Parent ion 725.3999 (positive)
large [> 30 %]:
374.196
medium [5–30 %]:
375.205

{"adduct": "[2M+Na]+", "neutral_mass": "351.2059", "formula": "C20H25N5O", "fragments": "374.196 C20H25N5NaO+", "instrument": "Bruker timsTOF Pro 2", "collision_energy": "40 eV", "ccs": "269.1"}
